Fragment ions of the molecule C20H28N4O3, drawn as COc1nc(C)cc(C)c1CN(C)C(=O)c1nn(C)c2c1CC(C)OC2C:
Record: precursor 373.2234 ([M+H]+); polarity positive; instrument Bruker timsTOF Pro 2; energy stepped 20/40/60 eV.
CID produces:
91.054 | 3 <C7H7+>
107.073 | 4 <C7H9N+>
120.081 | 23 <C8H10N+>
122.097 | 6 <C8H12N+>
135.068 | 9
149.071 | 4 <C8H9N2O+>
150.092 | 100 <C9H12NO+>
193.097 | 7 <C10H13N2O2+>
